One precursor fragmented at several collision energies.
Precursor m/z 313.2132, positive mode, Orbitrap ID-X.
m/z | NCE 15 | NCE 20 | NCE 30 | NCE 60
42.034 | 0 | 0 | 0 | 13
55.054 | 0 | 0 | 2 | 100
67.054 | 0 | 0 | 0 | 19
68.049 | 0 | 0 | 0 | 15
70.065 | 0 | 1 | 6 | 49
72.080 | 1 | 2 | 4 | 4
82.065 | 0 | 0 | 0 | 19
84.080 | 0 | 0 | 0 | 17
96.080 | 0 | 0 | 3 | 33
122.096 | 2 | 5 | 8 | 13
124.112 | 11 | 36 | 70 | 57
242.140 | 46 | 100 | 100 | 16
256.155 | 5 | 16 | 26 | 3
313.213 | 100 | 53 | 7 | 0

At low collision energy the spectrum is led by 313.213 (C17H25N6+); at high energy, 55.054 (C4H7+) takes over.
{"adduct": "[M+H]+", "fragments": "256.155 C14H18N5+; 242.140 C13H16N5+; 124.112 C8H14N+; 122.096 C8H12N+; 96.080 C6H10N+; 84.080 C5H10N+; 82.065 C5H8N+; 70.065 C4H8N+", "formula": "C17H24N6", "smiles": "Cc1cc(C)n(-c2ccc(NC3CCN(C4CC4)CC3)nn2)n1"}
